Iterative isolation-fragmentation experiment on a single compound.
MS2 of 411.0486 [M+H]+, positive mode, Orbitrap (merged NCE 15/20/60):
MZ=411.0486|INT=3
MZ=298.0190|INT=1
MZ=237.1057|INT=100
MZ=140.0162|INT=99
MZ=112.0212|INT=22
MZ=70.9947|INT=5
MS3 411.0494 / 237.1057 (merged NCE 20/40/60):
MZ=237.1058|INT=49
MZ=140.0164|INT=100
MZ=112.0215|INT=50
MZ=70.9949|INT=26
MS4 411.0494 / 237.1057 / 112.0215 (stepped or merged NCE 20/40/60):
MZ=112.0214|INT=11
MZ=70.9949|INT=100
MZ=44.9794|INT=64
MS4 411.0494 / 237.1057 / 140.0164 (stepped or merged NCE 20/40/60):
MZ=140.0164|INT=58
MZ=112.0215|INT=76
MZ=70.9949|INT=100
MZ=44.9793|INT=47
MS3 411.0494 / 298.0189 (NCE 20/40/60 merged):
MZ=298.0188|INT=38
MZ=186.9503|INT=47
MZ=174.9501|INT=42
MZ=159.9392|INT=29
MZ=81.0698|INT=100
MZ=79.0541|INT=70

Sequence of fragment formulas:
C16H20BrN4O2S+, minus C4H3BrN2O gives C12H17N2OS+, minus C7H11NO gives C5H6NS+
C16H20BrN4O2S+, minus C4H3BrN2O gives C12H17N2OS+, minus C6H11N gives C6H6NOS+
C16H20BrN4O2S+, minus C5H7NS gives C11H13BrN3O2+
- Give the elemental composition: C16H19BrN4O2S
- Enter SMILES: Cc1nc(C)c(C(=O)N2CCCC(COc3ncc(Br)cn3)C2)s1
